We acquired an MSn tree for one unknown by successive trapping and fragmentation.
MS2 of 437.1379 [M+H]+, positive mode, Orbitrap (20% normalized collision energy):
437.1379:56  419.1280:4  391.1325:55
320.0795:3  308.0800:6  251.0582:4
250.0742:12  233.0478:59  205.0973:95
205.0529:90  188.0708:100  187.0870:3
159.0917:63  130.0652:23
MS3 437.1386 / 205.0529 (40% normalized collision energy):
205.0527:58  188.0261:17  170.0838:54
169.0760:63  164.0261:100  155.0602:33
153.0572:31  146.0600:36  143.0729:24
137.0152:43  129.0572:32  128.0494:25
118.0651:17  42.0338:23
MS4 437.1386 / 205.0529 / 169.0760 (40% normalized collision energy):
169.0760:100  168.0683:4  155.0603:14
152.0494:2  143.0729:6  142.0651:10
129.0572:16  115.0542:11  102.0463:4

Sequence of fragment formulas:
C23H22ClN4O3+, minus C12H12N2O3 gives C11H10ClN2+, minus ClH gives C11H9N2+
Formula: C23H21ClN4O3
Smiles: Cc1[nH]nc(-c2ccc(Cl)cc2)c1CC(=O)NC(Cc1c[nH]c2ccccc12)C(=O)O
